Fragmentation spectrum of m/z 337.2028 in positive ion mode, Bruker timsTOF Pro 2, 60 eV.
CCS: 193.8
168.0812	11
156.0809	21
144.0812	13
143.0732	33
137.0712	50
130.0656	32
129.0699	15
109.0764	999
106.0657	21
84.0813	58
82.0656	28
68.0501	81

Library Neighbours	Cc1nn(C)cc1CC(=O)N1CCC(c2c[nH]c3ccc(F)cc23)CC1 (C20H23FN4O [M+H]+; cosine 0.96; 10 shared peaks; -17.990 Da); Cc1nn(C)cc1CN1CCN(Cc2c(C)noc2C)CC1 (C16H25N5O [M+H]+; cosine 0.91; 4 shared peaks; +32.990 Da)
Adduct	[M+H]+
Candidate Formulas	C20H24N4O (+1.5 ppm), C12H25F5N4O (+2.0 ppm), C13H21FN10 (+6.1 ppm); 26 CHNOPSFCl formulas within 10 ppm
Formula	C20H24N4O
Diagnostic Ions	130.0656 = indolylmethyl (quinolinium); 84.0813 = tetrahydropyridinium (piperidine type)
Smiles	Cc1n[nH]c(C)c1CC(=O)N1CCC(c2c[nH]c3ccccc23)CC1
